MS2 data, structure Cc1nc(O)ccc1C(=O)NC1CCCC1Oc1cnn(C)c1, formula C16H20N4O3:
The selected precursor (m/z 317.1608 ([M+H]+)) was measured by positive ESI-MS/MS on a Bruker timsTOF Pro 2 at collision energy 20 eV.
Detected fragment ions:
84.081	6	C5H10N+
136.040	100	C7H6NO2+
182.129	78	C9H16N3O+
317.162	16	C16H21N4O3+
